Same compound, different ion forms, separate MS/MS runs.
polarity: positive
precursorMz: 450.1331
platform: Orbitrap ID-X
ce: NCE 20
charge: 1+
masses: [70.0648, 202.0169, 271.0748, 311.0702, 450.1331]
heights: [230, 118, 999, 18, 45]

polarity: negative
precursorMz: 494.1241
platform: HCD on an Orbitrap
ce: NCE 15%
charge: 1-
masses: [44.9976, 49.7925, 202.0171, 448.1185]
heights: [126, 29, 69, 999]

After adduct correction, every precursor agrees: 449.1258 from 450.1331 as [M+H]+; 449.1259 from 494.1241 as [M+HCOO]-.
formula: C20H23N3O7S
fragments: from the [M+H]+ precursor, 271.0748 C11H15N2O4S+; 202.0169 C7H8NO4S+; 70.0648 C4H8N+
smiles: COC(=O)c1cc(S(=O)(=O)N2CCCC2C(=O)Nc2ccc3c(c2)OCCO3)cn1C
